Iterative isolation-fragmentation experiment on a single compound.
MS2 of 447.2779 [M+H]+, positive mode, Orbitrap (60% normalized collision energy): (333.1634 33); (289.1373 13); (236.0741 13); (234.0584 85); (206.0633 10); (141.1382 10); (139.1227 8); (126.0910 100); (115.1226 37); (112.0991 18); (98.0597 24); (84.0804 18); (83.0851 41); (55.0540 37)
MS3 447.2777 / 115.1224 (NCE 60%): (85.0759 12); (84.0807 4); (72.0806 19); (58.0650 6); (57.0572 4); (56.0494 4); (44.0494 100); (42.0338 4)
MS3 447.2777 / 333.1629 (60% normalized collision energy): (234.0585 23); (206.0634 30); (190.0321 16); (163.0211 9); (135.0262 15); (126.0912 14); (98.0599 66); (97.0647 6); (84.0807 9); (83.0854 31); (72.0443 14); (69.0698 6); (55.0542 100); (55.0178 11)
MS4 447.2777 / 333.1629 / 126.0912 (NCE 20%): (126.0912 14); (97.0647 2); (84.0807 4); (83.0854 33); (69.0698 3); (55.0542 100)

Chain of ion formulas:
C24H39N4O2S+, minus C18H24N2O2S gives C6H15N2+
C24H39N4O2S+, minus C6H14N2 gives C18H25N2O2S+, minus C11H13NOS gives C7H12NO+
1. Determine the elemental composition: C24H38N4O2S
2. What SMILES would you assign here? CCN1CCN(CCNC(=O)C2CCc3sc(C(=O)N4CCC(C)CC4)cc3C2)CC1
